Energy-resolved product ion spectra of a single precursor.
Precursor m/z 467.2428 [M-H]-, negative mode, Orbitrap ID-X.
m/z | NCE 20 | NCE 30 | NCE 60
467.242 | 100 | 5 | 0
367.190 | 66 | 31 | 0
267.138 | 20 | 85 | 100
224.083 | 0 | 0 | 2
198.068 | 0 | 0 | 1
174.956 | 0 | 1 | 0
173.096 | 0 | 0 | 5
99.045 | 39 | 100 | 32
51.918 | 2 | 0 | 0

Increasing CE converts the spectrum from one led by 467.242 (C28H35O6-) to one led by 267.138 (C18H19O2-).
Q: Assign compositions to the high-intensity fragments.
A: 367.190 C23H27O4-, 267.138 C18H19O2-, 99.045 C5H7O2-
Q: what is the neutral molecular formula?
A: C28H36O6
Q: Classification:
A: Benzene and substituted derivatives / Diphenylmethanes
Q: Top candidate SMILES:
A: CCC(C)(Oc1ccc(C2(c3ccc(OC(C)(CC)C(=O)O)cc3)CCCCC2)cc1)C(=O)O
Q: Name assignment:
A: clinofibrate
